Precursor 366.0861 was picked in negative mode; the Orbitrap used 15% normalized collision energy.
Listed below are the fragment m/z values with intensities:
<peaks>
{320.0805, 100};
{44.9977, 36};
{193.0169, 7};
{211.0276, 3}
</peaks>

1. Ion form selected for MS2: [M+HCOO]-
2. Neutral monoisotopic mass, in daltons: 321.0880
3. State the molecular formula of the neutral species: C15H16ClN3O3
4. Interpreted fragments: 320.0805 C15H15ClN3O3-; 193.0169 C9H6ClN2O-
5. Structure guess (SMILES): O=C(Cn1cnc2cc(Cl)ccc2c1=O)NCC1CCCO1
